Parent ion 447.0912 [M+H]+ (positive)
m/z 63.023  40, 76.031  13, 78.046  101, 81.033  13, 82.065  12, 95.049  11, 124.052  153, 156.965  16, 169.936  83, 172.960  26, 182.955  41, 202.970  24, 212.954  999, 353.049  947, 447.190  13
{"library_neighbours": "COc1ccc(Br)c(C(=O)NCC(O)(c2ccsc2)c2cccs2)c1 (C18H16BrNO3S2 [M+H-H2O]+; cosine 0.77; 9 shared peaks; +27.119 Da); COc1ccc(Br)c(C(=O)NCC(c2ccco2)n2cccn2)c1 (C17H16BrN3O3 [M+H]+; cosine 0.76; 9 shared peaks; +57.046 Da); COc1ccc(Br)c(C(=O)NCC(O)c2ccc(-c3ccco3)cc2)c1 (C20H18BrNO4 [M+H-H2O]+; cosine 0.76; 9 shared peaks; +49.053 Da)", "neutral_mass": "446.0841", "formula": "C21H23BrN2O4", "precursor_ion": "C21H24BrN2O4+", "groups": "amide, methoxy, carbamate, benzene ring, piperidine, aryl bromide", "smiles": "COc1ccc(Br)c(C(=O)NCC2CCN(C(=O)Oc3ccccc3)CC2)c1", "instrument": "Orbitrap ID-X, MSn scans merged into one pseudo-MS2", "collision_energy": "merged NCE 15/20/40/60"}
